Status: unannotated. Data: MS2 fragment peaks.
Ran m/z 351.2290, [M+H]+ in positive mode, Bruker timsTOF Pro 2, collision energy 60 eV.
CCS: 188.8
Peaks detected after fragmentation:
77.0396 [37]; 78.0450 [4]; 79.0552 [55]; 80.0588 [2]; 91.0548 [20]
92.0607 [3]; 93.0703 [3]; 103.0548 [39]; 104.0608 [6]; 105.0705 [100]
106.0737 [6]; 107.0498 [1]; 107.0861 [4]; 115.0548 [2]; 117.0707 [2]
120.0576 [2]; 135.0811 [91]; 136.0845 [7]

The [M+H]+ assignment implies a neutral mass of 351.2290 - 1.0073 = 350.2217 Da.
The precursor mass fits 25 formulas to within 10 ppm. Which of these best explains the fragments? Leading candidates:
C20H26N6 -0.5 ppm, 44%
C19H30N2O4 +3.3 ppm, 69%
C17H27FN6O -3.8 ppm, 69%
C24H30O2 -8.2 ppm, 69%
Spectrum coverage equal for C19H30N2O4 and C24H30O2. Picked C19H30N2O4, +3.3 ppm, RDBE 6.
Fragment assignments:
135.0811 C9H11O+, loss of C10H20N2O3
107.0861 C8H11+, loss of C11H20N2O4
105.0705 C8H9+, loss of C11H22N2O4
103.0548 C8H7+, loss of C11H24N2O4
91.0548 C7H7+, loss of C12H24N2O4; benzyl/tropylium
79.0552 C6H7+, loss of C13H24N2O4
77.0396 C6H5+, loss of C13H26N2O4; phenyl
Solution: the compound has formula C19H30N2O4 and SMILES CCOCc1cc(CN2CCCC(O)(CC(=O)NC)C2)ccc1OC.
